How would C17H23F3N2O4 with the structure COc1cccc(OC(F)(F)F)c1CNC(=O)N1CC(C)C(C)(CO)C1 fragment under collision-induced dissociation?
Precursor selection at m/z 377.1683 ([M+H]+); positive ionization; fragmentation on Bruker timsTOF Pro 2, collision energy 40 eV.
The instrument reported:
205.0479 | 100 C9H8F3O2+;
109.0456 | 45;
156.1027 | 31 C8H14NO2+;
95.0862 | 26 C7H11+;
130.1235 | 23 C7H16NO+;
111.0613 | 17;
177.0530 | 11 C8H8F3O+;
112.1128 | 10 C7H14N+;
83.0859 | 8 C6H11+;
137.0516 | 7;
139.0560 | 7;
138.0918 | 6 C8H12NO+
Collision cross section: 183.1
